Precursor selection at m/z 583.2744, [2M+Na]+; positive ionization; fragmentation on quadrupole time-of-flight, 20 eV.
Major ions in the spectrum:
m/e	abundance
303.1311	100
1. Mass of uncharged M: 280.1423
2. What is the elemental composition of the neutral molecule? C14H20N2O4
3. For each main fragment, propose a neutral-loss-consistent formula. 303.1311 C14H20N2NaO4+
4. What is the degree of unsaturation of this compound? 6
